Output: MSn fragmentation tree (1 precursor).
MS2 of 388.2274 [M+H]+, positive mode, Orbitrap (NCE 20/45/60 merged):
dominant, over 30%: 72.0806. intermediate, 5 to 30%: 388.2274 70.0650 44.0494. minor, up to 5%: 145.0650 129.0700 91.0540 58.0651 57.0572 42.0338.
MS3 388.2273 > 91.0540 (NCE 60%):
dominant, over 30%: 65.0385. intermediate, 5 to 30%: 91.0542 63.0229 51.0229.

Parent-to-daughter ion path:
C26H30NO2+ -(C19H23NO2)-> C7H7+
{"formula": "C26H29NO2", "smiles": "C(C)C(=C(c1ccc(O)cc1)c1ccc(OCCN(C)C)cc1)c1ccccc1", "name": "4-Hydroxytamoxifen"}
